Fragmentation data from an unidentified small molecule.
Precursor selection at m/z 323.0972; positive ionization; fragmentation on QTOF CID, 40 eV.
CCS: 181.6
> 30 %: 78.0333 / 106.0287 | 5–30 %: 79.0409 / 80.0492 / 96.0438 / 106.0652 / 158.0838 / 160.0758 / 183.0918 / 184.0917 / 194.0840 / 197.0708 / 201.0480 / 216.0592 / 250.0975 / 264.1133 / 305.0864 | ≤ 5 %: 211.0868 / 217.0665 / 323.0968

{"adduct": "[M+H]+", "neutral_mass": "322.0888", "precursor_ion": "C17H15N4OS+", "fragments": "201.0480 C11H9N2S+; 183.0918 C12H11N2+; 106.0287 C6H4NO+; 79.0409 C5H5N+; 78.0333 C5H4N+", "formula": "C17H14N4OS", "rdbe": "13", "groups": "amide, benzene ring, pyridine, pyrimidine", "name": "N-[2-methyl-4-(pyrimidin-2-ylsulfanyl)phenyl]pyridine-4-carboxamide", "smiles": "Cc1cc(Sc2ncccn2)ccc1NC(=O)c1ccncc1"}
